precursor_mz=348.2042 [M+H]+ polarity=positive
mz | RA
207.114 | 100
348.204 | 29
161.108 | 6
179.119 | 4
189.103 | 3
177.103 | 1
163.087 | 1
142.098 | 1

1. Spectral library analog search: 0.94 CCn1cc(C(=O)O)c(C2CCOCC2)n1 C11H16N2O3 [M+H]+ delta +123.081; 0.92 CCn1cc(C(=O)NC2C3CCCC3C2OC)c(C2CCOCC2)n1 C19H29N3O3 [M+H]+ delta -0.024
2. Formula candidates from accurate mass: C14H26FN5O4 (+0.1 ppm), C17H25N5O3 (+3.4 ppm), C14H27ClFN7 (-9.0 ppm); 24 CHNOPSFCl formulas within 10 ppm
3. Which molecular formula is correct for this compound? C17H25N5O3
4. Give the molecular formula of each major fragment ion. 207.114 C11H15N2O2+, 179.119 C10H15N2O+, 161.108 C10H13N2+
5. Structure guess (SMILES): c1c(C(=O)N2CCN3C(=O)NCC3C2)c(C2CCOCC2)nn1CC
6. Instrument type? Bruker timsTOF Pro 2
7. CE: 20 eV
